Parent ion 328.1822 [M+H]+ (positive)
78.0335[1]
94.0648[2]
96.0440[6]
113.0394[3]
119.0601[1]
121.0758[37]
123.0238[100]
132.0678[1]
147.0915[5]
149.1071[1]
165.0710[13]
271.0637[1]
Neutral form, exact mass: 327.1747. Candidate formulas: C19H22FN3O (+0.7 ppm), C10H25N5O7 (-1.5 ppm), C14H22F5N3 (+4.7 ppm), C18H27ClFNO (-4.9 ppm); 15 CHNOPSFCl formulas within 5 ppm. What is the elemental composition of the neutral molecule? C19H22FN3O. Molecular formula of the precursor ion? C19H23FN3O+. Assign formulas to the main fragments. 165.0710 C10H10FO+; 123.0238 C7H4FO+; 121.0758 C7H9N2+. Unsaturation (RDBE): 10. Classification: Organic oxygen compounds > Organooxygen compounds > Carbonyl compounds. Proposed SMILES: C1CN(c2ccccn2)CCN1CCCC(=O)c1ccc(F)cc1. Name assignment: Azaperone. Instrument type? Orbitrap ID-X. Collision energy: 60% (normalized).
